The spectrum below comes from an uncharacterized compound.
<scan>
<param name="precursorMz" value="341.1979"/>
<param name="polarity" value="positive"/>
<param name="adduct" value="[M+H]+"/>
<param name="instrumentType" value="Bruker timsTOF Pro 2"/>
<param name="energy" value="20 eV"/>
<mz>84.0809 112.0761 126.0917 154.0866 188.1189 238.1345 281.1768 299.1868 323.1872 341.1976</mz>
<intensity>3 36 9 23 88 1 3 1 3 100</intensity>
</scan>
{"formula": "C19H24N4O2", "smiles": "CC(=O)N1CCC(C(=O)Nc2cc(-c3cc(C)cc(C)c3)n[nH]2)CC1"}
